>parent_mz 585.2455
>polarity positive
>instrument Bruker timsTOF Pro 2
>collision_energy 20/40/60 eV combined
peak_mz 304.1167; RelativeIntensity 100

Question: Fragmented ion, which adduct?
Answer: [2M+Na]+
Question: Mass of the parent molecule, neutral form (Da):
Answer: 281.1277
Question: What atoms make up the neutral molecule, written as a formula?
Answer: C15H15N5O
Question: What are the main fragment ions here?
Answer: 304.1167 C15H15N5NaO+
